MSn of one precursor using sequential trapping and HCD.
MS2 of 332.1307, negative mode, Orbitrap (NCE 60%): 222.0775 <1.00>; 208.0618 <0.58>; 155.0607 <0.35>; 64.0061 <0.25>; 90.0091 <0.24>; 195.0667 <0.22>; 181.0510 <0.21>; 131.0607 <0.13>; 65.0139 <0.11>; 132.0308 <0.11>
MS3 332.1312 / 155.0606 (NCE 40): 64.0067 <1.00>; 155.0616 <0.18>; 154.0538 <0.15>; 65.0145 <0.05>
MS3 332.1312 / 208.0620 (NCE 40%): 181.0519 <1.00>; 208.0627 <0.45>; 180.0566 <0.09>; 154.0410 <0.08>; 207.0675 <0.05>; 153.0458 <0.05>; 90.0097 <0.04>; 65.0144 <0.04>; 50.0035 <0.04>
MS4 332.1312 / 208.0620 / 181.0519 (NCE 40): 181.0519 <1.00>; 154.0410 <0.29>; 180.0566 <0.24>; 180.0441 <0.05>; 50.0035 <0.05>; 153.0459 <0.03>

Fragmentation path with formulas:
C19H15FN5-, minus C8H9F gives C11H6N5-, minus CHN gives C10H5N4-
- Precursor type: [M-H]-
- State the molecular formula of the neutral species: C19H16FN5
- Molecular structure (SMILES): Cc1ccccc1-n1ncc2c(NCc3ccc(F)cc3)ncnc21
